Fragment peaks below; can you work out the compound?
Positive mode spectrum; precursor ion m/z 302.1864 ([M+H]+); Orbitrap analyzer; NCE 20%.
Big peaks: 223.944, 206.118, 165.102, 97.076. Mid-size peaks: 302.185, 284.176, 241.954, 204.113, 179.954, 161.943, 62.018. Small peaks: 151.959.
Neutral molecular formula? C17H23N3O2
Moieties: amide, benzene ring, pyrazole
Chemical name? 3-(3,5-dimethyl-1H-pyrazol-1-yl)-N-(4-ethoxyphenyl)butanamide
SMILES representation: CCOc1ccc(NC(=O)CC(C)n2nc(C)cc2C)cc1
